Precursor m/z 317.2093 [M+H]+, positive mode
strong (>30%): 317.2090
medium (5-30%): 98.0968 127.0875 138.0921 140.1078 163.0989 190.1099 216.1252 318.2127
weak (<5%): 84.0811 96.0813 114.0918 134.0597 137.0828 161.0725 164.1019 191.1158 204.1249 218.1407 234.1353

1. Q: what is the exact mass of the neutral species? 316.2012
2. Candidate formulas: C16H24N6O (+2.7 ppm), C15H29ClN4O (-3.1 ppm), C15H28N2O5 (+7.0 ppm), C17H29FO4 (-9.4 ppm); 17 CHNOPSFCl formulas within 10 ppm
3. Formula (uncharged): C16H24N6O
4. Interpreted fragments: 190.1099 C9H12N5+; 163.0989 C8H11N4+; 140.1078 C8H14NO+
5. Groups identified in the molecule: tertiary amine; morpholine; pyrimidine
6. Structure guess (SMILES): CCCc1cc(NCC2CN(C3CC3)CCO2)n2ncnc2n1
7. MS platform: Bruker timsTOF Pro 2
8. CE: stepped 20/40/60 eV
9. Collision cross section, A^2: 179.0
